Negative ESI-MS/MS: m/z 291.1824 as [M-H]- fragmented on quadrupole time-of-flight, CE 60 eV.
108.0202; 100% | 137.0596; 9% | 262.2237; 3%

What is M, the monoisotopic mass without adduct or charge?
292.1899
What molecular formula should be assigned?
C15H24N4O2
Structure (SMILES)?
CCC(=O)Nc1cnn(CC2CCCCN2C(=O)CC)c1
Putative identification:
N-{1-[(1-propanoylpiperidin-2-yl)methyl]-1H-pyrazol-4-yl}propanamide
